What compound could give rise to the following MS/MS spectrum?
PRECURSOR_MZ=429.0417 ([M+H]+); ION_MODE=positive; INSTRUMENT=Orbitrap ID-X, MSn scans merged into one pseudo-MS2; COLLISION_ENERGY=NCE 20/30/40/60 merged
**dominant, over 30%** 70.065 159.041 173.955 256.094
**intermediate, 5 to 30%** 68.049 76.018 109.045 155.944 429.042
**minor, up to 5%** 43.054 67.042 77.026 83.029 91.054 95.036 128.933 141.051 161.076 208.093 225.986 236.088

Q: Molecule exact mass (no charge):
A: 428.0347
Q: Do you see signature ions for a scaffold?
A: 70.065 = pyrrolinium (proline/pyrrolidine immonium)
Q: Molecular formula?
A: C18H16BrF3N2O2
Q: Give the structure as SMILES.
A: C(=O)(Cc1cccc(C(F)(F)F)c1)N1CCC(Oc2ccc(Br)cn2)C1
